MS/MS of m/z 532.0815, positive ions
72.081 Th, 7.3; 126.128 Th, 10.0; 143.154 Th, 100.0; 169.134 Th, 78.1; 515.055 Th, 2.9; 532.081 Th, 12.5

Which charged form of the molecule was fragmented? [M+H]+
What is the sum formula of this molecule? C20H24BrF2N5O3S
Which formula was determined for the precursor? C20H25BrF2N5O3S+
Annotate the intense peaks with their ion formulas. 169.134 C9H17N2O+; 143.154 C8H19N2+; 126.128 C8H16N+; 72.081 C4H10N+
Structure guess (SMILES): NC(=O)c1c(OCc2c(F)cc(Br)cc2F)nsc1NC(=O)NCCCCN1CCCC1
Instrument: Orbitrap ID-X
Energy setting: 20% (normalized)
